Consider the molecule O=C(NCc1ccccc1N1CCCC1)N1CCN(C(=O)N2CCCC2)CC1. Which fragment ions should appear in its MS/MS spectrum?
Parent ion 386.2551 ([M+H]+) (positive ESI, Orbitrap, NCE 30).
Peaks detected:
[98.060 4] C5H8NO+
[148.112 9] C10H14N+
[160.112 56] C11H14N+
[184.144 15] C9H18N3O+
[203.118 100] C12H15N2O+
[210.123 6] C10H16N3O2+
